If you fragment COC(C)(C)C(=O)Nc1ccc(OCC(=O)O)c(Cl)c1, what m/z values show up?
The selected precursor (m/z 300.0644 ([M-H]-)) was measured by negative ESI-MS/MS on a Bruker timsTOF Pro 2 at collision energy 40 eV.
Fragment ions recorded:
242.0598 999
167.0269 666
140.9990 477
145.0524 86
167.9862 83
210.0352 36
CCS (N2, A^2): 191.4
